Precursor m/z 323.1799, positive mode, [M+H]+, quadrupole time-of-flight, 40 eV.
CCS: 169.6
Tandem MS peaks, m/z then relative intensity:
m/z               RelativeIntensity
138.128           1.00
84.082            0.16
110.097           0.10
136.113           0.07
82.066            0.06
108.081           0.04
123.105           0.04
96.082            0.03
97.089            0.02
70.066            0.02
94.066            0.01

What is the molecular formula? C17H26N2O2S. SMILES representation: C=C(C)CN1CCC(Nc2ccccc2S(=O)(=O)CC)CC1.
